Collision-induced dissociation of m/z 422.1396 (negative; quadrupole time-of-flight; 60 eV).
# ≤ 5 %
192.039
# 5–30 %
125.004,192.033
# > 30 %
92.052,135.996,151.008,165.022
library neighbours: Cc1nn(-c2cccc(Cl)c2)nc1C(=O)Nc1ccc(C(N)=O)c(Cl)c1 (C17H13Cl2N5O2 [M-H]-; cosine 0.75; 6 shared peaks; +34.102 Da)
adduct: [M-H]-
candidate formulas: C22H22ClN5O2 (+1.6 ppm), C15H25N3O11 (-4.8 ppm), C14H29ClF2N3O5P (-7.7 ppm), C10H28Cl2N9O3P (+9.2 ppm); 172 CHNOPSFCl formulas within 10 ppm
formula: C22H22ClN5O2
smiles: Cc1nn(-c2cccc(Cl)c2)nc1C(=O)N1CCC(C(=O)Nc2ccccc2)CC1
